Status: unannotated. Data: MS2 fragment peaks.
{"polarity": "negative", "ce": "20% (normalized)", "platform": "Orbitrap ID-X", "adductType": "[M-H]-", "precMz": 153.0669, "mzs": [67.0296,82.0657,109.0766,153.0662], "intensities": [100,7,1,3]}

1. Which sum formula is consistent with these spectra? C7H10N2O2
2. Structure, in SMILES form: CC(C)n1nccc1C(=O)O
